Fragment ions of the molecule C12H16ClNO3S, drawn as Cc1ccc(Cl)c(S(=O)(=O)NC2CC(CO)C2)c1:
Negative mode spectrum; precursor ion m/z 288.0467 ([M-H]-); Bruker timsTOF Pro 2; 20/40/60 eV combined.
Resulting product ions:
# Strong, > 30 %
288.047	203.989
# Medium, 5–30 %
230.004	188.978	77.966	140.027
# Weak, ≤ 5 %
258.035	125.017	104.050	194.028
